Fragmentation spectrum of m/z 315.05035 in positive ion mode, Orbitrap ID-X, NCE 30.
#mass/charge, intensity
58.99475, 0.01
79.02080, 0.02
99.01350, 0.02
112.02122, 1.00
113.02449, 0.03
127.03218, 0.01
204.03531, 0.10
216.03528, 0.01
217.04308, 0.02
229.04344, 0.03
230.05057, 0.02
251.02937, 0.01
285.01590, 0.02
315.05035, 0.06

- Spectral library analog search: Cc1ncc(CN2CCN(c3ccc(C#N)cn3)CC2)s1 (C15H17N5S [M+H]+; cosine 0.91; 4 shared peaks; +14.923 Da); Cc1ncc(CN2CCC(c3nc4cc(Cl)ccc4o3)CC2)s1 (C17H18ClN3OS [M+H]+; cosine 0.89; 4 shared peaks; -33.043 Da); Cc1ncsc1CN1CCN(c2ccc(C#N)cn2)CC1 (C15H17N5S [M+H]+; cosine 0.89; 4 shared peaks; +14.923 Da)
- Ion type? [M]+
- Mass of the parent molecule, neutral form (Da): 315.0500
- Formula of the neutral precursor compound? C15H13N3OS2
